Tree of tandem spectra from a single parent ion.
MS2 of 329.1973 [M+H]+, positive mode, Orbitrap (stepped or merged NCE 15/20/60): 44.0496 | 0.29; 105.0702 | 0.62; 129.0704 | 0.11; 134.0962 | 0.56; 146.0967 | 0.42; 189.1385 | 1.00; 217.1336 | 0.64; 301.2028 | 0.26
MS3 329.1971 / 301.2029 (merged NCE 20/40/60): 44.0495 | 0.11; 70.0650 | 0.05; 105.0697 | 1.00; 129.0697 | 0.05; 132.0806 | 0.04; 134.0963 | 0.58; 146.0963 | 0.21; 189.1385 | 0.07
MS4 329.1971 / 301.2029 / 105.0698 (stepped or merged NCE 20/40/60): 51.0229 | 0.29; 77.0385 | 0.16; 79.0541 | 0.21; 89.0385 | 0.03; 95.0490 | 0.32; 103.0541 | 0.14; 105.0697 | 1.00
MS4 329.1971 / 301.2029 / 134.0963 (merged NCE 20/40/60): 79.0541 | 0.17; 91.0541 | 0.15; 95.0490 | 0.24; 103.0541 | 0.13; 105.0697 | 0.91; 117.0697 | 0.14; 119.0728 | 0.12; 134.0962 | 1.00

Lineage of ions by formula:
C18H25N4O2+, minus CO gives C17H25N4O+, minus C9H16N4O gives C8H9+
C18H25N4O2+, minus CO gives C17H25N4O+, minus C8H13N3O gives C9H12N+
{"formula": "C18H24N4O2", "smiles": "CC(C)c1noc(CN2CCCNC(=O)C2Cc2ccccc2)n1"}
